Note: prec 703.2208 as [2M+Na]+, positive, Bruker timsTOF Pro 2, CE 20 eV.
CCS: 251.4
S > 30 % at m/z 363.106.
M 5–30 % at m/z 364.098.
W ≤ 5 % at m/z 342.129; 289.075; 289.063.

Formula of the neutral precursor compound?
C15H15F3N4O2
